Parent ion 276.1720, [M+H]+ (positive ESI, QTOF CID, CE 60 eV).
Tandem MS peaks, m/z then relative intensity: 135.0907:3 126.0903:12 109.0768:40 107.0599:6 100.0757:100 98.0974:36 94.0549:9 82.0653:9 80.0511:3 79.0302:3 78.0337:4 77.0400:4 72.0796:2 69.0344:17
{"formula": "C15H21N3O2", "smiles": "CC(CC(=O)N(C)c1ccccn1)N1CCCCC1=O", "name": "N-methyl-3-(2-oxopiperidin-1-yl)-N-(pyridin-2-yl)butanamide"}
